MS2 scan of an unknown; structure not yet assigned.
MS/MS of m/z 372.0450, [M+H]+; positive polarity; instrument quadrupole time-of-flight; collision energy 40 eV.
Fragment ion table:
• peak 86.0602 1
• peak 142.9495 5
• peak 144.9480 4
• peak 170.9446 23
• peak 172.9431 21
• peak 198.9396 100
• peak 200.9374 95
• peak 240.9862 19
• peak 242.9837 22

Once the [M+H]+ adduct is accounted for, M = 372.0450 - 1.0073 = 371.0377 Da.
Elemental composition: C15H18BrNO5, +2.4 ppm, RDBE 7.
Proposed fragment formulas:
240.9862 C10H10BrO2+, loss of C5H9NO3
198.9396 C7H4BrO2+, loss of C8H15NO3
170.9446 C6H4BrO+, loss of C9H15NO4
142.9495 C5H4Br+, loss of C10H15NO5
Which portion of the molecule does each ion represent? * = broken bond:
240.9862 *C(=O)c1cc(Br)cc(OC(C)C)c1
198.9396 *Oc1cc(Br)cc(C(*)=O)c1
170.9446 *Oc1cc(*)cc(Br)c1
All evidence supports C15H18BrNO5 with the connectivity CC(C)Oc1cc(Br)cc(C(=O)N2CCOCC2C(=O)O)c1.
